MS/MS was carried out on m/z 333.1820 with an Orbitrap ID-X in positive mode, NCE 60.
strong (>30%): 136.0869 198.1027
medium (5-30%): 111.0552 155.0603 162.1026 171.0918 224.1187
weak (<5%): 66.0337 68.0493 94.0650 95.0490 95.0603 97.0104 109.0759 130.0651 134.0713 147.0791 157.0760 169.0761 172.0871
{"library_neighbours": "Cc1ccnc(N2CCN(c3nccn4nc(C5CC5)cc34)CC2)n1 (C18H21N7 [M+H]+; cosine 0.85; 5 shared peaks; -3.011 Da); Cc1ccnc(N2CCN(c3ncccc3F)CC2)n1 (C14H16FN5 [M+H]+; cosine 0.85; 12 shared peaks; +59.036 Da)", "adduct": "[M+H]+", "formula": "C19H20N6", "smiles": "Cc1ccnc(N2CCN(c3ccc(-c4ccccc4)nn3)CC2)n1"}
